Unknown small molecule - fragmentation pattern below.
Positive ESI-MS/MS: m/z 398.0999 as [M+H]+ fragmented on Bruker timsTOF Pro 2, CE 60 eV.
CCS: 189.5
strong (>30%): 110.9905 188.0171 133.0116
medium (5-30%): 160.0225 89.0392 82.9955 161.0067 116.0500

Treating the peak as [M+H]+ leaves a neutral of 398.0999 - 1.0073 = 397.0926 Da.
formula_candidates=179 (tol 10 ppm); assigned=C20H19N3O2S2; error=+1.9 ppm; rdbe=13
Working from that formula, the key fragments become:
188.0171 C10H6NOS+, loss of C10H14N2OS
161.0067 C9H5OS+, loss of C11H15N3OS
160.0225 C9H6NS+, loss of C11H14N2O2S
110.9905 C5H3OS+, loss of C15H17N3OS
82.9955 C4H3S+, loss of C16H17N3O2S
For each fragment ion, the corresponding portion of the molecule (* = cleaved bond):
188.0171 *C(=O)c1ncsc1-c1ccccc1
160.0225 *c1ncsc1-c1ccccc1
110.9905 *C(=O)c1ccsc1
82.9955 *c1ccsc1
The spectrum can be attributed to 1-(5-phenyl-1,3-thiazole-4-carbonyl)-4-(thiophene-3-carbonyl)-1,4-diazepane, C20H19N3O2S2, O=C(c1ccsc1)N1CCCN(C(=O)c2ncsc2-c2ccccc2)CC1.
